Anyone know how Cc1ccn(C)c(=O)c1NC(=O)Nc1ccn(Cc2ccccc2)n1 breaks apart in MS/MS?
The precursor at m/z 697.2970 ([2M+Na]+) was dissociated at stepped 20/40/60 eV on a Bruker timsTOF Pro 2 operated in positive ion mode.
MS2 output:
major (> 30 %): 360.1435	161.0693
moderate (5–30 %): 187.0483
minor (≤ 5 %): 196.0872	196.0823
Collision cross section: 252.3
